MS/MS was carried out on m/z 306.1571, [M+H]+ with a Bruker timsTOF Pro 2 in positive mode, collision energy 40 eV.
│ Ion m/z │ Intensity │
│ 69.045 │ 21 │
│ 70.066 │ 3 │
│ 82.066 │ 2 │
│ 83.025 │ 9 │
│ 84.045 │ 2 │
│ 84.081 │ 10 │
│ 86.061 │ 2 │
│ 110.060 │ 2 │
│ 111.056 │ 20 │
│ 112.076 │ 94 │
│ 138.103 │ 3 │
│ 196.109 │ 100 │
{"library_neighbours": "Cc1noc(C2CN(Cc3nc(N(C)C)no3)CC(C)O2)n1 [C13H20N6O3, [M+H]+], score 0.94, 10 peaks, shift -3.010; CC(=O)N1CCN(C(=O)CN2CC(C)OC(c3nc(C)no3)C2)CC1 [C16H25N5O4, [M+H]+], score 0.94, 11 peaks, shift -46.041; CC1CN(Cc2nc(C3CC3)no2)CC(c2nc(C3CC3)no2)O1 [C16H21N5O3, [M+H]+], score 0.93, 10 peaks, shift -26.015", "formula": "C14H19N5O3", "precursor_ion": "C14H20N5O3+", "fragments": "196.109 C9H14N3O2+; 112.076 C6H10NO+; 111.056 C5H7N2O+; 84.081 C5H10N+; 69.045 C3H5N2+", "smiles": "Cc1noc(C2CN(Cc3nc(C4CC4)no3)CC(C)O2)n1"}
